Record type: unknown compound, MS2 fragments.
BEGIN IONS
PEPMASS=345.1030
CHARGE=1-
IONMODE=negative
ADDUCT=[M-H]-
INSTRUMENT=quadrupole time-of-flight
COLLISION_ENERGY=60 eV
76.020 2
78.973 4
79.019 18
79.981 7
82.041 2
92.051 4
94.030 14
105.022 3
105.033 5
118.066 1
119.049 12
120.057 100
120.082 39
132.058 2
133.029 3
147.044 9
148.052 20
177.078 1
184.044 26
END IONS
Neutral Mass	346.1100
Precursor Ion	C16H17N4O3S-
Fragments	184.044 C8H10NO2S-, 148.052 C7H6N3O-, 120.057 C6H6N3-, 79.981 H2NO2S-, 78.973 HNO2S-
Formula	C16H18N4O3S
Rdbe	10
Groups	sulfonamide; benzene ring; furan
Smiles	Cc1ccc(S(=O)(=O)NCCc2nnc(-c3ccco3)[nH]2)cc1C
